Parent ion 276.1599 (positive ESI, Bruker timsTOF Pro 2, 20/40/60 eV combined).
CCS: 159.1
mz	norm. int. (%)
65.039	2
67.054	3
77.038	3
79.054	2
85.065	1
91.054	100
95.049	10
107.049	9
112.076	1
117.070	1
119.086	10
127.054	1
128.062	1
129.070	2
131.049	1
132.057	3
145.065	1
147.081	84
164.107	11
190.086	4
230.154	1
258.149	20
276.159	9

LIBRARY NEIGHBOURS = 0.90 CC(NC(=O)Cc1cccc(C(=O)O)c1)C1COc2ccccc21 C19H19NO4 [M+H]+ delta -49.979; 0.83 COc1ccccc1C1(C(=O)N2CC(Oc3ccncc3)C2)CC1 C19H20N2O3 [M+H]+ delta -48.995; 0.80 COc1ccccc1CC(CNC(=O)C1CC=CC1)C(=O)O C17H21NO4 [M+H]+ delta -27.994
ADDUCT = [M+H]+
CANDIDATE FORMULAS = C16H21NO3 (+1.7 ppm), C13H22FNO4 (-2.4 ppm), C10H22N5O2P (+5.5 ppm); 9 CHNOPSFCl formulas within 10 ppm
FORMULA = C16H21NO3
DIAGNOSTIC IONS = 91.054 = benzyl/tropylium, 77.038 = phenyl
SMILES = CC(NC(=O)C1(O)CCCC1)C1COc2ccccc21
